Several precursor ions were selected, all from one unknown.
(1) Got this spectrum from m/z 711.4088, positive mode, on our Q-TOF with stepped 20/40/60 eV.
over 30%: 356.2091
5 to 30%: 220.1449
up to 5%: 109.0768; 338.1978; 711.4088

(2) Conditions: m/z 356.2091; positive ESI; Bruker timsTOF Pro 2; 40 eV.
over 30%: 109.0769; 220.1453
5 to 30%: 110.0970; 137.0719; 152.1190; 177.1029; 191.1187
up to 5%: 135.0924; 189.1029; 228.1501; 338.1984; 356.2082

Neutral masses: 355.2008 from 711.4088 as [2M+H]+, 355.2018 from 356.2091 as [M+H]+.
Formula	C19H25N5O2
Fragments	from the [M+H]+ precursor, 220.1453 C12H18N3O+; 191.1187 C11H15N2O+; 177.1029 C10H13N2O+; 110.0970 C7H12N+; 109.0769 C6H9N2+
Smiles	Cc1n[nH]c(C)c1CC(=O)N1CC2CCCC2(c2nnc(C3CC3)o2)C1
